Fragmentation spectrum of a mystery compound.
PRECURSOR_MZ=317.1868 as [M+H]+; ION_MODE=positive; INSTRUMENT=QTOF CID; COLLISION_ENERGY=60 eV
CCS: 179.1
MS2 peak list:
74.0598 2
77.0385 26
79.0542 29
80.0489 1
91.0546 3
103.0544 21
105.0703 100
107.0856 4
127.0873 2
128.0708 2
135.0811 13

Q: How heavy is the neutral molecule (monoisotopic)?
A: 316.1787
Q: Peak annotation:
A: 105.0703 C8H9+; 79.0542 C6H7+; 77.0385 C6H5+
Q: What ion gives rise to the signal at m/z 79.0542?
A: C6H7+
Q: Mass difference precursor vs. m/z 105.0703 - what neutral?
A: C10H16N2O3
Q: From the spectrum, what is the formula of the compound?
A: C18H24N2O3
Q: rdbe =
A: 8
Q: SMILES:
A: COc1ccc(C)cc1CC(=O)N1CC(NC(=O)C2CCC2)C1
